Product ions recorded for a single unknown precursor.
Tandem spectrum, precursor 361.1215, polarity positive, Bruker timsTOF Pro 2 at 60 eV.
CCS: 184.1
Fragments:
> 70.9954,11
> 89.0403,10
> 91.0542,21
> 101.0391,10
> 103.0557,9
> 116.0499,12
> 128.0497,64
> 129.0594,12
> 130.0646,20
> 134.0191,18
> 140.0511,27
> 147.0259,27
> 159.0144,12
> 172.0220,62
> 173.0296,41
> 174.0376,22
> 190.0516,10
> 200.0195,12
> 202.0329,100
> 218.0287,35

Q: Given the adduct [M+H]+, what is the neutral mass? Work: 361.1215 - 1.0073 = 360.1142 Da.
Taking C18H20N2O4S from the 107 candidates at 10 ppm (-0.4 ppm error, RDBE 10).
Formulas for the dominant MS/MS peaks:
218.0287 C11H8NO2S+, loss of C7H13NO2
202.0329 C11H8NOS+, loss of C7H13NO3
173.0296 C10H7NS+, loss of C8H14NO4
172.0220 C10H6NS+, loss of C8H15NO4
128.0497 C9H6N+, loss of C9H15NO4S
Result: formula C18H20N2O4S, SMILES O=C(O)c1csc(-c2cccc(CNC(=O)C3(O)CCCCC3)c2)n1
